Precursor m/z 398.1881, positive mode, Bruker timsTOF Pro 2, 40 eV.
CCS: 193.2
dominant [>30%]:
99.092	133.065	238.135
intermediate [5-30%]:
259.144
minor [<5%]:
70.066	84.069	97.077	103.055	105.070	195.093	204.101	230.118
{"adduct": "[M+H]+", "formula": "C22H24FN3O3", "smiles": "O=C(CN1CCN(C(=O)Cc2ccc3c(c2)CCO3)CC1)Nc1ccc(F)cc1"}
